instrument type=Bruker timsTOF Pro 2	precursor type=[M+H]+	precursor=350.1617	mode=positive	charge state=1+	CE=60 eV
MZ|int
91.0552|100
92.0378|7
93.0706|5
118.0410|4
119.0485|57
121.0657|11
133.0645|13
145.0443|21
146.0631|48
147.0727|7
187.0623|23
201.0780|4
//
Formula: C19H19N5O2
Smiles: COc1ccccc1CN(C(=O)c1ccnc(-n2cncn2)c1)C1CC1
Name: N-cyclopropyl-N-[(2-methoxyphenyl)methyl]-2-(1H-1,2,4-triazol-1-yl)pyridine-4-carboxamide
